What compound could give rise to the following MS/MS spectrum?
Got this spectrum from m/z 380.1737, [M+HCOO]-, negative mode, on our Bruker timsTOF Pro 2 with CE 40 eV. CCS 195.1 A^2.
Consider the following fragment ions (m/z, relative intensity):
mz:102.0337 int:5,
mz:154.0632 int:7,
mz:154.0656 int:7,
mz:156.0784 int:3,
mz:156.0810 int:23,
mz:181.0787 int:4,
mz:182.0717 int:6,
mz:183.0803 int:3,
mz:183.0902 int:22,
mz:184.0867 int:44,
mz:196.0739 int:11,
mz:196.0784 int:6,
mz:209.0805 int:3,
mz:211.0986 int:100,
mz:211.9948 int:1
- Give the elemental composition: C19H21N5O
- Functional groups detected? urea, pyridine
- Structure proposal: O=C(NC1CC=CCC1)N1CCc2nnc(-c3ccncc3)cc2C1
